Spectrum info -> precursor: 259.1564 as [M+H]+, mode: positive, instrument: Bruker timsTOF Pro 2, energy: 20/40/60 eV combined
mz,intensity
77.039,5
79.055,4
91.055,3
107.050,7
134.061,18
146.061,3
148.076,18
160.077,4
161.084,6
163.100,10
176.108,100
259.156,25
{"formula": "C14H18N4O", "groups": "aniline nitrogen; benzene ring", "smiles": "Cc1ccc2c(c1)OC(C)CN2Cc1cnnn1C"}
